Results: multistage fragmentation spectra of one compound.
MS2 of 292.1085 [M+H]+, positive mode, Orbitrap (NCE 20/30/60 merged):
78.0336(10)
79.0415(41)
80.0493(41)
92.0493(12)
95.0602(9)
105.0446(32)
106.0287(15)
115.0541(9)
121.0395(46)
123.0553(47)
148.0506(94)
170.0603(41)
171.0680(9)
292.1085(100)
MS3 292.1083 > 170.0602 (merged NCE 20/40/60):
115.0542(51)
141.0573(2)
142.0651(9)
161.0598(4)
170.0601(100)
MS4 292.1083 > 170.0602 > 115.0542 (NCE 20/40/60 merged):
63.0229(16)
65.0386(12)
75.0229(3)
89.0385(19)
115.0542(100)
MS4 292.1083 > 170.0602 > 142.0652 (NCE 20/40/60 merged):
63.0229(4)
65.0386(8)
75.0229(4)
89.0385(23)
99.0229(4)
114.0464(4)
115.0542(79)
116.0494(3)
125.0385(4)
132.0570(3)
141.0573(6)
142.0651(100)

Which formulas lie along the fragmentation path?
C17H14N3O2+ -(C6H6N2O)-> C11H8NO+ -(C2HNO)-> C9H7+
C17H14N3O2+ -(C6H6N2O)-> C11H8NO+ -(CO)-> C10H8N+
Composition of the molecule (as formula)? C17H13N3O2. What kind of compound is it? Naphthalenes / Naphthols and derivatives. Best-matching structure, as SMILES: O=C(NN=Cc1c(O)ccc2ccccc12)c1ccncc1.
